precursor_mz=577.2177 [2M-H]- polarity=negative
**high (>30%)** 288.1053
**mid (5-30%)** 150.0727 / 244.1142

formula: C16H16FNO3
fragments: 244.1142 C15H15FNO-; 150.0727 C9H9FN-
rdbe: 9
smiles: O=C(O)C12CC(C(=O)NC3CC3c3cccc(F)c3)(C1)C2
instrument: Bruker timsTOF Pro 2
collision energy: 20/40/60 eV combined
ccs: 262.1
